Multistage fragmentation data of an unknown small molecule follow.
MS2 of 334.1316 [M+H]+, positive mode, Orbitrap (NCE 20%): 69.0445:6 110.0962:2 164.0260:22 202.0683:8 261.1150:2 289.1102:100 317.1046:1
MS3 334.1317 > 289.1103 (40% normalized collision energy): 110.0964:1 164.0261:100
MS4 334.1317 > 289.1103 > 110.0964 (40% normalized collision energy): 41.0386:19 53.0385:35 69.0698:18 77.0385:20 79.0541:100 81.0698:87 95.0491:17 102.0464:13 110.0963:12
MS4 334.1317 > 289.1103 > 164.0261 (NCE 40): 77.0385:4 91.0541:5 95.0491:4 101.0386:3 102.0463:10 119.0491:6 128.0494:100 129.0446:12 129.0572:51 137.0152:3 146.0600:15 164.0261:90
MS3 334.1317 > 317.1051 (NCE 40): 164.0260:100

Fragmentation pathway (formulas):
C17H21ClN3O2+ -(CH3NO)-> C16H18ClN2O+ -(C9H6ClNO)-> C7H12N+
C17H21ClN3O2+ -(CH3NO)-> C16H18ClN2O+ -(C7H11NO)-> C9H7ClN+
C17H21ClN3O2+ -(H3N)-> C17H18ClN2O2+
Neutral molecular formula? C17H20ClN3O2
Structure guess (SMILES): NC(=O)C1(NC(=O)Cn2ccc3ccc(Cl)cc32)CCCCC1
Title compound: 1-[2-(6-chloro-1H-indol-1-yl)acetamido]cyclohexane-1-carboxamide
